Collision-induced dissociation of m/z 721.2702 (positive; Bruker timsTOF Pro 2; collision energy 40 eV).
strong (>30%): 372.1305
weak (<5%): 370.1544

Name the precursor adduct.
[2M+Na]+
What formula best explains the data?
C18H18F3N3O
Which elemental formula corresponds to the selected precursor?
C36H36F6N6NaO2+
How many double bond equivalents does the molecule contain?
10
